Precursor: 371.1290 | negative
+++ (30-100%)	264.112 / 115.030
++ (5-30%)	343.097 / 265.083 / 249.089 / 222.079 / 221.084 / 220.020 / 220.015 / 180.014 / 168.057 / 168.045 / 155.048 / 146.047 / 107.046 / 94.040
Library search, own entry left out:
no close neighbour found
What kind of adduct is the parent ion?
[M-H]-
Molecular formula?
C17H20N6O2S
State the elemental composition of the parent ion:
C17H19N6O2S-
Annotate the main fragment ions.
249.089 C13H9N6-, 220.020 C9H6N3O2S-, 115.030 C7H3N2-
Any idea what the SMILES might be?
Cn1c(CNc2ncnc3ccc(S(C)(=O)=O)cc23)nnc1C1CCC1
Instrument:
Bruker timsTOF Pro 2
Energy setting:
60 eV
CCS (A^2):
199.4
